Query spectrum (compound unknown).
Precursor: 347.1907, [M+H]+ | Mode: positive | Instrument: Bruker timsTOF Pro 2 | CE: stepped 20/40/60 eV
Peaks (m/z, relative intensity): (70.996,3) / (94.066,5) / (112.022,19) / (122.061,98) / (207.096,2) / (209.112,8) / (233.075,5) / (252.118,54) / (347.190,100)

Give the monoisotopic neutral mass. 346.1827
Ion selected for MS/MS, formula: C18H27N4OS+
Base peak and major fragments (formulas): 252.118 C12H18N3OS+, 233.075 C12H13N2OS+, 209.112 C11H17N2S+, 122.061 C7H8NO+, 112.022 C5H6NS+, 94.066 C6H8N+
Can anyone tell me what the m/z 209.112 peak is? C11H17N2S+
The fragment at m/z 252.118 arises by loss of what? C6H9N
What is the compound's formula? C18H26N4OS
Note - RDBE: 8
functional_groups: amide; tertiary amine; piperidine; thiazole
Inferred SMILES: Cc1nc(CN2CCC(CNC(=O)c3ccc(C)n3C)CC2)cs1
Name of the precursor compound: 1,5-dimethyl-N-({1-[(2-methyl-1,3-thiazol-4-yl)methyl]piperidin-4-yl}methyl)-1H-pyrrole-2-carboxamide
